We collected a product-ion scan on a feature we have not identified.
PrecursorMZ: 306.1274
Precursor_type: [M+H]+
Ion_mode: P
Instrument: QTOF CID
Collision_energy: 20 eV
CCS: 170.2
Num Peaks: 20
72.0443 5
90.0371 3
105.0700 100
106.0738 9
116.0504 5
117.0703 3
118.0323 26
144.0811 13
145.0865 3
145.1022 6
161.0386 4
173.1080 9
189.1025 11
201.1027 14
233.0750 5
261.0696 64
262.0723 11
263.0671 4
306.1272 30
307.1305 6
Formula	C15H19N3O2S
Smiles	CC(Cc1nnc(SCC(=O)N(C)C)o1)c1ccccc1
